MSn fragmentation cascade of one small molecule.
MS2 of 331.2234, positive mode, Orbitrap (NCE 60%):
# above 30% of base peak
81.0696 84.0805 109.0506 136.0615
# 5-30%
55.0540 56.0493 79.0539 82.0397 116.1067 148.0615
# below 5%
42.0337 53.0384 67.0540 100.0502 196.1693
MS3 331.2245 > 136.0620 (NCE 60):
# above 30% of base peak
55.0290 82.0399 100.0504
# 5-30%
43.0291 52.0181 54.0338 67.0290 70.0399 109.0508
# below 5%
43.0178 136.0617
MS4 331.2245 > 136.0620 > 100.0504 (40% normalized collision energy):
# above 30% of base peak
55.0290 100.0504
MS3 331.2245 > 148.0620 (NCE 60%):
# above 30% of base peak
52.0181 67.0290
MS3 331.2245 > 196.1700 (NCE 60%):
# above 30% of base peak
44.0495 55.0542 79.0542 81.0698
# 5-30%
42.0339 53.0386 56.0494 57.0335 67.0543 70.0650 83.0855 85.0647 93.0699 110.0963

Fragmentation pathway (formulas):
C17H27N6O+ -(C12H21NO)-> C5H6N5+
C17H27N6O+ -(C11H21NO)-> C6H6N5+
C17H27N6O+ -(C5H5N5)-> C12H22NO+
Adduct	[M+H]+
Formula	C17H26N6O
Smiles	COC1CCN(C2(CNc3cncc4ncnn34)CCCC2)CC1
